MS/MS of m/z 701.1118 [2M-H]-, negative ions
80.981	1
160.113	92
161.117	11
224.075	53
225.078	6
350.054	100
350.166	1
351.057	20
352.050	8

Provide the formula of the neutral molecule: C16H17NO4S2
Product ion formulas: 350.054 C16H16NO4S2-, 224.075 C11H14NO2S-, 160.113 C11H14N-
Proposed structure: C(=O)(O)c1csc(S(=O)(=O)N(CC2CCC2)c2ccccc2)c1
Give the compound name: 5-[(cyclobutylmethyl)(phenyl)sulfamoyl]thiophene-3-carboxylic acid
Which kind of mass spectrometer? Bruker timsTOF Pro 2
Energy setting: 20/40/60 eV combined
CCS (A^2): 249.7
